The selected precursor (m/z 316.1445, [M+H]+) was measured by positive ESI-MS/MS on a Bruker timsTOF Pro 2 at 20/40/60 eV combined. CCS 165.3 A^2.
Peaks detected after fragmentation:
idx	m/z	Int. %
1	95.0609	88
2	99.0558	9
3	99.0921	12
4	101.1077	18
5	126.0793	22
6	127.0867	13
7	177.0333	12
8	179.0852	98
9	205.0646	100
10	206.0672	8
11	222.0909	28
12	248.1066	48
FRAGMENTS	205.0646 C7H13N2O3S+; 179.0852 C6H15N2O2S+; 95.0609 C5H7N2+
FORMULA	C12H21N5O3S
RDBE	5
GROUPS	sulfonamide; urea; pyrazole
SMILES	CC(NC(=O)N1CCCN(S(C)(=O)=O)CC1)c1cn[nH]c1
